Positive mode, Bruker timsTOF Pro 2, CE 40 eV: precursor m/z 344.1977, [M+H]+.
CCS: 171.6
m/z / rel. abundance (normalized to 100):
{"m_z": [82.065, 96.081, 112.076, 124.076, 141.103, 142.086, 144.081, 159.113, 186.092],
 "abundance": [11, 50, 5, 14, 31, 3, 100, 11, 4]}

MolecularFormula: C19H25N3O3
Can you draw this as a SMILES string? C(C(N)=O)C1(O)CCCN(C(=O)CCc2c[nH]c3c(C)cccc23)C1
